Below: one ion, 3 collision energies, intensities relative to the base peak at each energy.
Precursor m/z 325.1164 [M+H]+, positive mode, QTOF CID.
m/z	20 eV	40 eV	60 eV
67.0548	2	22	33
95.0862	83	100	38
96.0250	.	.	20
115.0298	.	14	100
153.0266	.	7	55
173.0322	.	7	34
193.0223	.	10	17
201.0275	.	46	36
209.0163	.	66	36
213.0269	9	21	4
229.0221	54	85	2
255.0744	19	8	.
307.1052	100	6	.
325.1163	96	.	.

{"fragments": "307.1052 C16H14F3N2O+; 255.0744 C12H10F3N2O+; 229.0221 C9H4F3N2O2+; 213.0269 C9H4F3N2O+; 209.0163 C9H3F2N2O2+; 201.0275 C8H4F3N2O+; 173.0322 C7H4F3N2+; 95.0862 C7H11+", "formula": "C16H15F3N2O2", "smiles": "O=C(Nc1cccc2oc(C(F)(F)F)nc12)C(C1CC1)C1CC1"}
